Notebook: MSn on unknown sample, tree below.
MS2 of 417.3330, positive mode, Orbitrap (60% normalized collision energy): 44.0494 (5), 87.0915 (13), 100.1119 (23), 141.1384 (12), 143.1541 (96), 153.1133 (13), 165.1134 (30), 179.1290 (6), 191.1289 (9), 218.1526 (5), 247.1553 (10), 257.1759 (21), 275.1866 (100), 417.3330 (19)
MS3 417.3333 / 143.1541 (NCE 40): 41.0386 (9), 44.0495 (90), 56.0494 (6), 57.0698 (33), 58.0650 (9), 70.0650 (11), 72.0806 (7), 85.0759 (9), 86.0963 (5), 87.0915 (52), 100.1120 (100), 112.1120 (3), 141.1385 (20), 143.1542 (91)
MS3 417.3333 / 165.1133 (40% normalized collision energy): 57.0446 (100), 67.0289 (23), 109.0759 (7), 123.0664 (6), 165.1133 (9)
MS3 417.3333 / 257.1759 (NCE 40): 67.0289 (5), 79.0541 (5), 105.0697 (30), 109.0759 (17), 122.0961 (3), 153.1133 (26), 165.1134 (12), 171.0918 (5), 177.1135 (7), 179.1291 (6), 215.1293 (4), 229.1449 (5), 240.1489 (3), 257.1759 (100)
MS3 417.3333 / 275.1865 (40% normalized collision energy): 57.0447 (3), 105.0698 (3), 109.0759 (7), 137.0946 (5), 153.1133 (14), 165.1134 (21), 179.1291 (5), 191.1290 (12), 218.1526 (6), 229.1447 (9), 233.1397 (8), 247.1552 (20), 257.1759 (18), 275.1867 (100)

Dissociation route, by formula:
C23H41N6O+, minus C15H22N4O gives C8H19N2+
C23H41N6O+, minus C15H28N2O gives C8H13N4+
C23H41N6O+, minus C8H20N2O gives C15H21N4+
C23H41N6O+, minus C8H18N2 gives C15H23N4O+
- Adduct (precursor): [M+H]+
- Top-ranked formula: C23H40N6O
- Compound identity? 1-(4-BUTYLPIPERAZIN-1-YL)-3-{1-[6-(PROPYLAMINO)PYRIMIDIN-4-YL]PIPERIDIN-4-YL}PROPAN-1-ONE
- Tentative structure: C1(CCC(=O)N2CCN(CCCC)CC2)CCN(c2cc(NCCC)ncn2)CC1
